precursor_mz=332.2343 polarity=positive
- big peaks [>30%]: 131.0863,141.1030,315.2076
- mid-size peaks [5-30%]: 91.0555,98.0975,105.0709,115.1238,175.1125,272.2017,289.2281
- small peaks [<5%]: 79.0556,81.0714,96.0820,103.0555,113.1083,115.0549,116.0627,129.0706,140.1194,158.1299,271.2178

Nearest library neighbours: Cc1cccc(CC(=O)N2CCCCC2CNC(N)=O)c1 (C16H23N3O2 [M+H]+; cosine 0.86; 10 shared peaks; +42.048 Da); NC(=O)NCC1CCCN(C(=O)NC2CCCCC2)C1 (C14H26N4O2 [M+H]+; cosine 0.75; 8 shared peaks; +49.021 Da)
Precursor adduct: [M+H]+
Formula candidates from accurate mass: C16H30FN3O3 (-0.3 ppm), C19H29N3O2 (+3.2 ppm), C14H30ClN7 (+5.7 ppm); 13 CHNOPSFCl formulas within 10 ppm
What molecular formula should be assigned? C19H29N3O2
Key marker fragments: 91.0555 = benzyl/tropylium
List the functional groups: amide, urea, benzene ring, piperidine
What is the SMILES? Cc1ccc(CCCCC(=O)N2CCCCC2CNC(N)=O)cc1
Instrument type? Bruker timsTOF Pro 2
Which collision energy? stepped 20/40/60 eV
